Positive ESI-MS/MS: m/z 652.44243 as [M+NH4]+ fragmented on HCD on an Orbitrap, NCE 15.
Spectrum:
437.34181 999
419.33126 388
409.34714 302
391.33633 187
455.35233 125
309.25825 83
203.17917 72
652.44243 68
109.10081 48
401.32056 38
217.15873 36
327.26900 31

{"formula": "C36H58O9", "name": "Momordicoside L", "smiles": "CC(CC=CC(C)(C)O)C1CCC2(C)C3C(OC4OC(CO)C(O)C(O)C4O)C=C4C(CCC(O)C4(C)C)C3(C=O)CCC12C"}
